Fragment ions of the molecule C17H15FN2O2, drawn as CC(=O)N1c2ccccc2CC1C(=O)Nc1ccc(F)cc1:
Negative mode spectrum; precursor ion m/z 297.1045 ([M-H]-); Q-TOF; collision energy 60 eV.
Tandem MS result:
strong (>30%): 110.0413
medium (5-30%): 90.0351 116.0509
